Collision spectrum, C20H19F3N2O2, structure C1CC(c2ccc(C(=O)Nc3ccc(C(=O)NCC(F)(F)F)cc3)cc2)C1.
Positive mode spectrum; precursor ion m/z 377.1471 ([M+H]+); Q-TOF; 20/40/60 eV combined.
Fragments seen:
- large [over 30%]: 377.1479, 159.0811, 131.0498
- medium [5 to 30%]: 349.1160, 224.1077, 103.0546, 77.0387
- small [up to 5%]: 252.1389, 245.0539, 189.0639
